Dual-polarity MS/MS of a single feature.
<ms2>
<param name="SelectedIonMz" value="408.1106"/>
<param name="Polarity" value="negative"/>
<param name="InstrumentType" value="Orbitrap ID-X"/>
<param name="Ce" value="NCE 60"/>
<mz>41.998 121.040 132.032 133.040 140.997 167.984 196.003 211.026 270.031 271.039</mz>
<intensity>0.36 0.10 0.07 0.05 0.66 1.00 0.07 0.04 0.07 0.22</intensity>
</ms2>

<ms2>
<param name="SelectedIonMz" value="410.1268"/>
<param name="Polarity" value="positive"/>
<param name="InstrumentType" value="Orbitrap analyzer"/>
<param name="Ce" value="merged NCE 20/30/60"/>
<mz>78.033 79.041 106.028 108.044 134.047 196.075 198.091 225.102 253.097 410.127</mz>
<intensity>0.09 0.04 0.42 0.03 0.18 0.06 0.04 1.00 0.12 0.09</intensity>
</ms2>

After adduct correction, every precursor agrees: 409.1179 from 408.1106 as [M-H]-; 409.1195 from 410.1268 as [M+H]+.
{"formula": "C22H20ClN3O3", "fragments": "from the [M+H]+ precursor, 253.097 C15H13N2O2+, 225.102 C14H13N2O+, 106.028 C6H4NO+, 79.041 C5H5N+, 78.033 C5H4N+", "smiles": "COc1ccc(NC(=O)C(Cc2ccccc2)NC(=O)c2cccnc2)cc1Cl"}
